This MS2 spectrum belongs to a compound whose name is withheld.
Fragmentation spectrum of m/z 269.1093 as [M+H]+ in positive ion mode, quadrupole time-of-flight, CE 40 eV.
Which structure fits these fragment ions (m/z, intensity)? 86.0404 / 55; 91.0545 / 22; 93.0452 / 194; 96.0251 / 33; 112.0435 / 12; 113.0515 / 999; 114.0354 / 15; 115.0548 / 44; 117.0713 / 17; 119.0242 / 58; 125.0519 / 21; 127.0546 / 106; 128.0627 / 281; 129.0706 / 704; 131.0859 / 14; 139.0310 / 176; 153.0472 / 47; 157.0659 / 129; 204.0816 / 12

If [M+H]+ is correct, the neutral compound is 269.1093 - 1.0073 = 268.1020 Da.
Taking C16H13FN2O from the 24 candidates at 10 ppm (+3.1 ppm error, RDBE 11).
Fragments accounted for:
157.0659 C11H9O+, loss of C5H5FN2
139.0310 C6H4FN2O+, loss of C10H10
127.0546 C10H7+, loss of C6H7FN2O
113.0515 C5H6FN2+, loss of C11H8O
93.0452 C5H5N2+, loss of C11H9FO
Structural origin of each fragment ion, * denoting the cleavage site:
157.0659 *C(=O)C1C2Cc3ccccc3C21
139.0310 *C(=O)Nc1ccc(F)nc1
127.0546 *C1C2Cc3ccccc3C12
113.0515 *Nc1ccc(F)nc1
This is N-(6-fluoropyridin-3-yl)-1H,1aH,6H,6aH-cyclopropa[a]indene-1-carboxamide (C16H13FN2O): O=C(Nc1ccc(F)nc1)C1C2Cc3ccccc3C21
